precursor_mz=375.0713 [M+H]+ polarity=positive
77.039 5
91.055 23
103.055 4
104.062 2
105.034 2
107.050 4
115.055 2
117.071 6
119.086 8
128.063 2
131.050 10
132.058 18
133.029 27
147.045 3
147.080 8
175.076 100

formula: C18H19BrN2O2
smiles: CC(NC(=O)c1ccc2c(c1)C(C)(C)CO2)c1ccc(Br)cn1
instrument: Bruker timsTOF Pro 2
collision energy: 60 eV
ccs: 186.6
